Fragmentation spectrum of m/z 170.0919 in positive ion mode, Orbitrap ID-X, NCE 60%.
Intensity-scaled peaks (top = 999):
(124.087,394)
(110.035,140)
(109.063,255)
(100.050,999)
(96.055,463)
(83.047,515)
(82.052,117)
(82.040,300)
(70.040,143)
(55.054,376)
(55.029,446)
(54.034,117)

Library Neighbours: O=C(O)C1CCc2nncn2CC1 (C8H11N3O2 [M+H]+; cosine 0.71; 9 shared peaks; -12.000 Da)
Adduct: [M+H]+
Candidate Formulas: C7H11N3O2 (-3.0 ppm)
Formula: C7H11N3O2
Groups: carboxylic acid
Smiles: CC(C)C(C(=O)O)c1ncn[nH]1
